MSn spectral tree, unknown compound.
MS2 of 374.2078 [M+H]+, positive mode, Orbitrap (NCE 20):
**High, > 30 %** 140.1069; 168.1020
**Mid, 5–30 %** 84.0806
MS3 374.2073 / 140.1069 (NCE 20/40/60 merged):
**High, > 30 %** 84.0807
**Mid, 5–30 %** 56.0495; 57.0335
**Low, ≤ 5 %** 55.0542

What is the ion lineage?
C20H28N3O4+, minus C12H14N2O3 gives C8H14NO+
FORMULA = C20H27N3O4
SMILES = CCC(=O)N1CCCCC1C(=O)NC1CC(=O)N(c2cccc(OC)c2)C1
